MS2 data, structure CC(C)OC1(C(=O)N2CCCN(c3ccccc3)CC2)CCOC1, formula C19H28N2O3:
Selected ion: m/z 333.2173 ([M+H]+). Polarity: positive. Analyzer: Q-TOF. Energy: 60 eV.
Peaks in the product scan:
69.034;0.27 C4H5O+ | 87.044;0.63 C4H7O2+ | 97.028;0.29 C5H5O2+ | 106.065;1.00 C7H8N+ | 118.065;0.27 C8H8N+ | 120.081;0.85 C8H10N+ | 134.097;0.31 C9H12N+ | 175.087;0.34 C10H11N2O+
